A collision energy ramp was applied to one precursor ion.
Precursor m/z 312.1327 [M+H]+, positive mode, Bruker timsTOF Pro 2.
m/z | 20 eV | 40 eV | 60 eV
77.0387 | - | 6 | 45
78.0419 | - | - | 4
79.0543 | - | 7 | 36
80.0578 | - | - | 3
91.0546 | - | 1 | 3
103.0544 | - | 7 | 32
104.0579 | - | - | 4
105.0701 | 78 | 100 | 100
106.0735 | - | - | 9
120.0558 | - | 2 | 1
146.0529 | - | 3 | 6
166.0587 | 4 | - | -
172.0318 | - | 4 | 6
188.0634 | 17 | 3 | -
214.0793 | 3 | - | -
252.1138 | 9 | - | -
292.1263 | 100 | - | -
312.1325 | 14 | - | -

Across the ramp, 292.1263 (C15H16F2N3O+) is the base peak at the low end and 105.0701 (C8H9+) at the high end.
1. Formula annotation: C15H16F3N3O
2. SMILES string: CC(CC(=O)Nc1cn(C)nc1C(F)(F)F)c1ccccc1
